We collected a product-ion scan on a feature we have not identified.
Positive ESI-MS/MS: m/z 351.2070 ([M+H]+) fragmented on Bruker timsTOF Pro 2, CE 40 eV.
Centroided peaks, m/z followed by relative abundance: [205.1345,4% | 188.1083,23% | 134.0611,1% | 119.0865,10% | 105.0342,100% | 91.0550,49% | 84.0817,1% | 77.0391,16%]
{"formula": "C22H26N2O2", "smiles": "CCC(C(=O)NC1CCN(C(=O)c2ccccc2)CC1)c1ccccc1", "name": "N-(1-benzoylpiperidin-4-yl)-2-phenylbutanamide"}
